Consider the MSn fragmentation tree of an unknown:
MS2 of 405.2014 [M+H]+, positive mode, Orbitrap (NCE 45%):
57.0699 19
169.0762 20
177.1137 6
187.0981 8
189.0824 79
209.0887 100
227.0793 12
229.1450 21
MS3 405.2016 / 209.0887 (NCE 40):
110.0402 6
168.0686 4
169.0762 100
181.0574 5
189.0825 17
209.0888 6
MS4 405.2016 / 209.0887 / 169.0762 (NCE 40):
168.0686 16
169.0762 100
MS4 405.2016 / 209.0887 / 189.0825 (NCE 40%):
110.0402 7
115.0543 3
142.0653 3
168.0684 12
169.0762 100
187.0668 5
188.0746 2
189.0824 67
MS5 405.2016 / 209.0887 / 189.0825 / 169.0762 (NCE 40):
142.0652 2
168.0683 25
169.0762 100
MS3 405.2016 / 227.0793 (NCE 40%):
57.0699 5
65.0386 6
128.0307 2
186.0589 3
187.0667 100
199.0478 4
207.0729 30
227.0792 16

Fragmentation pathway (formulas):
C20H24F3N6+, minus C9H13FN4 gives C11H11F2N2+, minus F2H2 gives C11H9N2+
C20H24F3N6+, minus C9H13FN4 gives C11H11F2N2+, minus FH gives C11H10FN2+, minus FH gives C11H9N2+
C20H24F3N6+, minus C9H14N4 gives C11H10F3N2+
Q: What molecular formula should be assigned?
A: C20H23F3N6
Q: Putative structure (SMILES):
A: CC(C)(C)c1ccc2nnc(C3CCN(c4ncccc4C(F)(F)F)CC3)n2n1
